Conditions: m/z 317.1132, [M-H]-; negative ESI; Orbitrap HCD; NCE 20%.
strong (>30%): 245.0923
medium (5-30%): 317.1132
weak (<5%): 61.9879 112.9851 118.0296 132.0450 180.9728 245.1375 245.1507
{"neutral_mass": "318.1216", "formula": "C16H18N2O5", "rdbe": "9", "smiles": "O=C(O)CCN(C(=O)c1nccc2occc12)C1CCOCC1"}
